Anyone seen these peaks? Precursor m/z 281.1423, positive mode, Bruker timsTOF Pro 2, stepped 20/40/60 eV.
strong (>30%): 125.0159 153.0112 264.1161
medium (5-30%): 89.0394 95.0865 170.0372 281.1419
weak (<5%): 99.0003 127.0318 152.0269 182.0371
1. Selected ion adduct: [M+H]+
2. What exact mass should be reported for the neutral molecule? 280.1342
3. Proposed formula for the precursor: C15H22ClN2O+
4. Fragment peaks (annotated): 264.1161 C15H19ClNO+, 170.0372 C8H9ClNO+, 153.0112 C8H6ClO+, 152.0269 C8H7ClN+, 125.0159 C7H6Cl+, 95.0865 C7H11+, 89.0394 C7H5+
5. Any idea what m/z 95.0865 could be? C7H11+
6. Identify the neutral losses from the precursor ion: H3N (ammonia) to 264.1161
7. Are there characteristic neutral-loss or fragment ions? 125.0159 = chlorobenzyl
8. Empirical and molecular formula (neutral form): C15H21ClN2O
9. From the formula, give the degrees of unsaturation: 6
10. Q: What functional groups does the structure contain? amide, primary amine, benzene ring, aryl chloride
11. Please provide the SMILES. c1(Cl)cc(C)cc(C(=O)NC(CN)C2CCCC2)c1
